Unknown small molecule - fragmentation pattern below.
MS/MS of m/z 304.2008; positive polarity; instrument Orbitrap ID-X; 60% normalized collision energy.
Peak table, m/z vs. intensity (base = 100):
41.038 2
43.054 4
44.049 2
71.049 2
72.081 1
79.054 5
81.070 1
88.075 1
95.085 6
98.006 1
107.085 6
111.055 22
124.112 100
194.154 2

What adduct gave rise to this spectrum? [M+H]+. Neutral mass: 303.1947. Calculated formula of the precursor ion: C17H26N3O2+. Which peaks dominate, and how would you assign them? 124.112 C8H14N+, 111.055 C5H7N2O+, 107.085 C8H11+, 95.085 C7H11+, 79.054 C6H7+. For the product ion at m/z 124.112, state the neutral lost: C9H12N2O2. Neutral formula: C17H25N3O2. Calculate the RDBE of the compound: 7. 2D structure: Cc1cnc(OCC23CCCC2CN(C(=O)C(C)C)C3)nc1.
